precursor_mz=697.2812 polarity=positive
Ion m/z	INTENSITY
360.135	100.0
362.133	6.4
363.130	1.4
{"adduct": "[2M+Na]+", "neutral_mass": "337.1460", "formula": "C16H23N3O3S", "precursor_ion": "C32H46N6NaO6S2+", "instrument": "Bruker timsTOF Pro 2", "collision_energy": "20 eV", "ccs": "257.2"}
